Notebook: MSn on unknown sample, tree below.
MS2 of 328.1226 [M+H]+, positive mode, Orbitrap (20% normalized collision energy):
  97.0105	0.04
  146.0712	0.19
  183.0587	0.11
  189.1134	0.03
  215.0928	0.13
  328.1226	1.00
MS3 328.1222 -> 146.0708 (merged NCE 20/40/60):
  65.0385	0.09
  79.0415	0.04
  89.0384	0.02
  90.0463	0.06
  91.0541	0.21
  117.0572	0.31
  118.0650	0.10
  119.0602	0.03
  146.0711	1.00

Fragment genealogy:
C16H18N5OS+ -(C8H10N2OS)-> C8H8N3+
1. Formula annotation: C16H17N5OS
2. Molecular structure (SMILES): O=C(NCCn1cc(-c2ccncc2)cn1)NCc1cccs1
